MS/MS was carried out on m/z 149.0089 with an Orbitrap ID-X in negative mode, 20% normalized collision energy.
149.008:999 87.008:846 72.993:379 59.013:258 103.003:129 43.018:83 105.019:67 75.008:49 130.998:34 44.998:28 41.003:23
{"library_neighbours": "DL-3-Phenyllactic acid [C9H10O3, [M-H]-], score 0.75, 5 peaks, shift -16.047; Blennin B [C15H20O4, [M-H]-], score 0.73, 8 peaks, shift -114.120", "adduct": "[M-H]-", "candidate_formulas": "C4H6O6 (-1.7 ppm)", "formula": "C4H6O6", "precursor_ion": "C4H5O6-", "neutral_losses": "CH2O2 (formic acid (or H2O + CO)) to 103.003", "diagnostic_ions": "59.013 = acetate or sugar cross-ring ion", "np_class": "Fatty acids / Fatty Acids and Conjugates", "smiles": "O=C(O)C(O)C(O)C(=O)O", "name": "Tartaric acid"}
